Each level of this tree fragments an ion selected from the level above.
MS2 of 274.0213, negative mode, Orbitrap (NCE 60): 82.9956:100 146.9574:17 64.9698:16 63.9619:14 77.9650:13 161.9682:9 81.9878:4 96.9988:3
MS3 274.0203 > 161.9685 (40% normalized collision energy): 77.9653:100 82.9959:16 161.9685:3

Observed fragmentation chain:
C10H12NO4S2- -(C6H8O2)-> C4H4NO2S2-
Q: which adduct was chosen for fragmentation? [M-H]-. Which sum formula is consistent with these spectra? C10H13NO4S2. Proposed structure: O=C(O)C1CCN(S(=O)(=O)c2cccs2)CC1.
